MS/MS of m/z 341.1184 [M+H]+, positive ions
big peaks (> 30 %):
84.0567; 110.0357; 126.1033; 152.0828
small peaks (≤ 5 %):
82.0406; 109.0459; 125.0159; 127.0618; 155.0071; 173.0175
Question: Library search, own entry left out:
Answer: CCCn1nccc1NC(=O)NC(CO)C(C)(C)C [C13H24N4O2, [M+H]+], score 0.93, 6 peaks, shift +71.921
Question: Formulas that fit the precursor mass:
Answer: C12H21FN2O6S (+2.0 ppm), C15H18ClFN4O2 (+2.6 ppm), C18H14F2N4O (-7.2 ppm), C13H17ClF4N4 (+9.8 ppm); 83 CHNOPSFCl formulas within 10 ppm
Question: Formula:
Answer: C15H18ClFN4O2
Question: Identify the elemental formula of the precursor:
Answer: C15H19ClFN4O2+
Question: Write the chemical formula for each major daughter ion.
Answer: 126.1033 C6H12N3+, 84.0567 C3H6N3+
Question: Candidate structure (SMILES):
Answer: CCCn1nccc1NC(=O)NC(CO)c1ccc(Cl)c(F)c1
Question: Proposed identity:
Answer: 1-[1-(4-chloro-3-fluorophenyl)-2-hydroxyethyl]-3-(1-propyl-1H-pyrazol-5-yl)urea
Question: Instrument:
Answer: Bruker timsTOF Pro 2
Question: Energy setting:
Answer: 40 eV
Question: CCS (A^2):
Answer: 178.5
